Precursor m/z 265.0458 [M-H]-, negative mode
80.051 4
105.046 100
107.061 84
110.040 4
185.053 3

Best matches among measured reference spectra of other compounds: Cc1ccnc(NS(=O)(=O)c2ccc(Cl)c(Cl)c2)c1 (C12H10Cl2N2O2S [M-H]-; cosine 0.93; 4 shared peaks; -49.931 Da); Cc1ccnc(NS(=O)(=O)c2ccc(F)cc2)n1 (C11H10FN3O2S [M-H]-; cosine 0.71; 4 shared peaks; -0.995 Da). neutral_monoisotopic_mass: 266.0525. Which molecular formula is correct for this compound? C12H11FN2O2S. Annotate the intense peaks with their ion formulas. 107.061 C6H7N2-, 105.046 C6H5N2-. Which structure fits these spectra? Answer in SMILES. Cc1ccc(NS(=O)(=O)c2ccc(F)cc2)cn1. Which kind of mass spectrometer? Bruker timsTOF Pro 2. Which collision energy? 60 eV. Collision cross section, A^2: 156.7.
